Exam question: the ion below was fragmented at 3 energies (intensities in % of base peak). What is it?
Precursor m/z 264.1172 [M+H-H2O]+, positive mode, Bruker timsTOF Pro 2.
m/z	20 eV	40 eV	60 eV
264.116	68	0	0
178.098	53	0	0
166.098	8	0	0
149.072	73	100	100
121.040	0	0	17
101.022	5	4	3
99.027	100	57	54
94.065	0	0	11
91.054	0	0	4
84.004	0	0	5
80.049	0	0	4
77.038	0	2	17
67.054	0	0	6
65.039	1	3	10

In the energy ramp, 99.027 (C5H7S+) starts as the base peak and 149.072 (C8H9N2O+) ends as it.
1. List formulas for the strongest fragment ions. 178.098 C9H12N3O+; 149.072 C8H9N2O+; 121.040 C6H5N2O+; 99.027 C5H7S+; 94.065 C6H8N+; 65.039 C5H5+
2. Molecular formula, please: C13H19N3O2S
3. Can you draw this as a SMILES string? O=C(NCC1(O)CCSC1)c1[nH]nc2c1CCCC2
